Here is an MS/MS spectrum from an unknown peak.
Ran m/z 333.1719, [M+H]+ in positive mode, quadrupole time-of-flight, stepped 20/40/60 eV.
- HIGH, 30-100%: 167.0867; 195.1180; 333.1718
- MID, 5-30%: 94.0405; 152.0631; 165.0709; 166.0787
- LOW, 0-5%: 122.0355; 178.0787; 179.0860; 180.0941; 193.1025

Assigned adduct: [M+H]+. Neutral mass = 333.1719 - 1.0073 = 332.1646 Da.
Taking C20H20N4O from the 42 candidates at 10 ppm (+2.7 ppm error, RDBE 13).
Here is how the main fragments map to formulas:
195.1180 C15H15+, loss of C5H6N4O
178.0787 C14H10+, loss of C6H11N4O
167.0867 C13H11+, loss of C7H10N4O
166.0787 C13H10+, loss of C7H11N4O
165.0709 C13H9+, loss of C7H12N4O
152.0631 C12H8+, loss of C8H13N4O
122.0355 C5H4N3O+, loss of C15H17N
94.0405 C4H4N3+, loss of C16H17NO
Taken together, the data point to CC(Cc1ccc(-c2ccccc2)cc1)NC(=O)c1nccnc1N (C20H20N4O).
